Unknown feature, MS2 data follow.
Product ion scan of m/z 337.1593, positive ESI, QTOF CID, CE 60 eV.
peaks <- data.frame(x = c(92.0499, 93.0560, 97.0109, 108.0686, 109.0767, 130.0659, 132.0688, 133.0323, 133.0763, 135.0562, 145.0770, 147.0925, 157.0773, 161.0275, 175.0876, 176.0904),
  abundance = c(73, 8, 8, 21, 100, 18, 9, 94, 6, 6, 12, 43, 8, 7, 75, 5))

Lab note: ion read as [M+H]+, so M = 337.1593 - 1.0073 = 336.1520 Da.
Candidates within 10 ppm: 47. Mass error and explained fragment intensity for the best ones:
C17H22ClFN4 +1.0 ppm, 96%
C15H18F2N6O +3.0 ppm, 96%
C15H21FN6S -3.6 ppm, 82%
C17H24N2O3S +3.7 ppm, 97%
Looks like C17H24N2O3S is the answer: fragments fit, +3.7 ppm, RDBE 7.
Fragment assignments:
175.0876 C10H11N2O+, loss of C7H14O2S
147.0925 C9H11N2+, loss of C8H14O3S
133.0323 C5H9O2S+, loss of C12H16N2O
109.0767 C6H9N2+, loss of C11H16O3S
92.0499 C6H6N+, loss of C11H19NO3S
Structure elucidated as O=C(CC1CCS(=O)(=O)C1)Nc1cccc(NC2CCCC2)c1; its formula is C17H24N2O3S.
